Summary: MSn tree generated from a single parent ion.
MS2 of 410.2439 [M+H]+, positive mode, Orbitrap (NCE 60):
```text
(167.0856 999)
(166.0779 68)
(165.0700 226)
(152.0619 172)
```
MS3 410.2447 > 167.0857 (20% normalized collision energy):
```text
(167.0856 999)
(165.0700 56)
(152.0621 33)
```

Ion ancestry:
C24H32N3O3+ -(C11H21N3O3)-> C13H11+
- Which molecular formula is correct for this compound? C24H31N3O3
- 2D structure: CCC(C)C(NC(=O)N1CCN(C(c2ccccc2)c2ccccc2)CC1)C(=O)O
